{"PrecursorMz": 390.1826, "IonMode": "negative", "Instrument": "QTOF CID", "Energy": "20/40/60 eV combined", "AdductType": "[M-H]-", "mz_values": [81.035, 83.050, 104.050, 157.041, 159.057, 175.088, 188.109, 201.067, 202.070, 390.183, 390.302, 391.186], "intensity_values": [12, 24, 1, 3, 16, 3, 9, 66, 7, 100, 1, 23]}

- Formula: C23H25N3O3
- Please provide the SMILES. O=C1CCCc2cc(NC(=O)C(c3ccccc3)N3CCCCC3=O)ccc2N1
